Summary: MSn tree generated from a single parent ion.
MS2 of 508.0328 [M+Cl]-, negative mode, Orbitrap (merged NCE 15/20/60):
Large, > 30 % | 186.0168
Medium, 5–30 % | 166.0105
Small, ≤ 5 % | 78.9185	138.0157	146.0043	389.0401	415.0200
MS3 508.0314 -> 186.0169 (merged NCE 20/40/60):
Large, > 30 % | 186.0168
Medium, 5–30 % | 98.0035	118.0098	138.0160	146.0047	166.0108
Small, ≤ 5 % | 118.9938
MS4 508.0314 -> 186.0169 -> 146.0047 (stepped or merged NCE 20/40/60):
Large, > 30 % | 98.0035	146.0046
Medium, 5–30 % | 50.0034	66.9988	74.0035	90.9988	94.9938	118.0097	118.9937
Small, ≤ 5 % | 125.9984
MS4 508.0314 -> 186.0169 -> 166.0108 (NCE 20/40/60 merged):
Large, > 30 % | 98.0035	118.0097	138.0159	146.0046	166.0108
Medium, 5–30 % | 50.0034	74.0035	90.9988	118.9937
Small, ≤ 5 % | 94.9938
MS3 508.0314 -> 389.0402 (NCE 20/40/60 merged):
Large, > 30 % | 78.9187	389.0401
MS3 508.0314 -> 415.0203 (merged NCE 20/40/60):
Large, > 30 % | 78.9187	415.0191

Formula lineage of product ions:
C20H13ClF6N3O2S- -(C12H10ClF3N2OS)-> C8H3F3NO- -(F2H2)-> C8HFNO-
C20H13ClF6N3O2S- -(C12H10ClF3N2OS)-> C8H3F3NO- -(FH)-> C8H2F2NO-
Question: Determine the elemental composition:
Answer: C20H13F6N3O2S
Question: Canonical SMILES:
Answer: CC(C#N)(COc1cc(C#N)ccc1C(F)(F)F)NC(=O)c1ccc(SC(F)(F)F)cc1
Question: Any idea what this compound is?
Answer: Monepantel
